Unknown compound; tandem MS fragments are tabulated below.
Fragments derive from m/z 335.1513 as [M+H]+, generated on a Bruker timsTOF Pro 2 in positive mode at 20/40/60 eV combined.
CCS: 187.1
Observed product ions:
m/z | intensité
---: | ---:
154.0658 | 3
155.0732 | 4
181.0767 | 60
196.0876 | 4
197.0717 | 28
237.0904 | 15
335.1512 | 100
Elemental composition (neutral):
C19H18N4O2
Best-matching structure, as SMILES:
CC1(c2nc(-c3ccc(-c4ccccc4)nc3)no2)CCNC(=O)C1
